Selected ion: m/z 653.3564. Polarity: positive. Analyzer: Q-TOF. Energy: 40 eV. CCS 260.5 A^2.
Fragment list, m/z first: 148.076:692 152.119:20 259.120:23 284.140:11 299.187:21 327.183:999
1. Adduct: [2M+H]+
2. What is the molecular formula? C18H22N4O2
3. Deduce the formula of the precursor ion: C36H45N8O4+
4. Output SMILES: O=C(Nc1cnn(C2CCCC2)c1)C1NCCOc2ccccc21
5. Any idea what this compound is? N-(1-cyclopentyl-1H-pyrazol-4-yl)-2,3,4,5-tetrahydro-1,4-benzoxazepine-5-carboxamide
